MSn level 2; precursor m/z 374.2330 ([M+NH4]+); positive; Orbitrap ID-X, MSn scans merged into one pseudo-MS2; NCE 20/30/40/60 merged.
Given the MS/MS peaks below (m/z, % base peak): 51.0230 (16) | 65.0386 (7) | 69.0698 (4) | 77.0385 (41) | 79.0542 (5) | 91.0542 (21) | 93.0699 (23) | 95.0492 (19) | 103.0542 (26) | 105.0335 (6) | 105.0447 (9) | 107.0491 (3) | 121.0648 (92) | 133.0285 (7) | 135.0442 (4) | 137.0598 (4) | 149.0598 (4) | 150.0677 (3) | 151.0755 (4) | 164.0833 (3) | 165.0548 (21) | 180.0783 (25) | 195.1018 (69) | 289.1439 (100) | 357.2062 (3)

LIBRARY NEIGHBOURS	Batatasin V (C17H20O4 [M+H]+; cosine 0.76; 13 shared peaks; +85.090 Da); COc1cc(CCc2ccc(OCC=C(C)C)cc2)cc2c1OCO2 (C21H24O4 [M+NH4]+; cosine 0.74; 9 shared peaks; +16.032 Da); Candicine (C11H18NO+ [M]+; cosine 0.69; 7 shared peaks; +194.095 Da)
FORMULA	C22H28O4
CLASS	Phenylpropanoids and polyketides > Stilbenes
SMILES	C(Cc1ccc(OCC=C(C)C)cc1)c1cc(OC)c(OC)c(OC)c1
